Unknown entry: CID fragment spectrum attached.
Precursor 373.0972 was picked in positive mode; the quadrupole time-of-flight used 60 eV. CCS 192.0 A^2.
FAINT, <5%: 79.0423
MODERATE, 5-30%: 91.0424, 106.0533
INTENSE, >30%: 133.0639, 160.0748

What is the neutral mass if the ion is [M+H]+? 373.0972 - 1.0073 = 372.0899 Da.
Mass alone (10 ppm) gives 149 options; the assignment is C17H16N4O4S, error +1.9 ppm, RDBE 12.
Sub-formulas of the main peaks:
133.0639 C9H9O+, loss of C8H8N4O3S
91.0424 C6H5N+, loss of C11H12N3O4S
Likely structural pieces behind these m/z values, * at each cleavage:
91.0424 *Nc1cccc(*)c1
Which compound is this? N-[3-(4H-1,2,4-triazol-4-yl)phenyl]-3,4-dihydro-2H-1,5-benzodioxepine-7-sulfonamide, C17H16N4O4S, SMILES O=S(=O)(Nc1cccc(-n2cnnc2)c1)c1ccc2c(c1)OCCCO2.
